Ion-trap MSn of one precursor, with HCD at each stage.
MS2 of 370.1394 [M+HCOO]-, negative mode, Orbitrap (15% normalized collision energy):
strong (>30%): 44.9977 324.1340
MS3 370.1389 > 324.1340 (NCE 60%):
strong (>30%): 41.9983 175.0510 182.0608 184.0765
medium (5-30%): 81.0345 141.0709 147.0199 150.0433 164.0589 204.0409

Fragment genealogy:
C19H20N3O5- -(CH2O2)-> C18H18N3O3-
Question: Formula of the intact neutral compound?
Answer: C18H19N3O3
Question: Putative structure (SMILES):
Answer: c1(C(=O)NC2CC2)cc(C(=O)NC)c(=O)n(Cc2ccccc2)c1
